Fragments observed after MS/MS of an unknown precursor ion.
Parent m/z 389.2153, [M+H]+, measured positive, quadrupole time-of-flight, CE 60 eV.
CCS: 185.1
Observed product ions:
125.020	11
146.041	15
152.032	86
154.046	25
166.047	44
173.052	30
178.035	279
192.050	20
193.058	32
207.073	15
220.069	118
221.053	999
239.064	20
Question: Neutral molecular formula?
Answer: C21H26F2N4O
Question: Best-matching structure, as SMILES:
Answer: O=C(c1cc(C)n(-c2ccc(F)cc2F)n1)N1CCCN(C2CCCC2)CC1
